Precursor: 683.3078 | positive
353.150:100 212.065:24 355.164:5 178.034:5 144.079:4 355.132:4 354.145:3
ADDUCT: [2M+Na]+
FORMULA: C18H22N2O4
FRAGMENTS: 144.079 C8H11NNa+
SMILES: Cn1cc(CC(=O)N(CC(=O)O)C2CCOCC2)c2ccccc21
INSTRUMENT: Bruker timsTOF Pro 2
COLLISION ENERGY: stepped 20/40/60 eV
CCS: 249.6
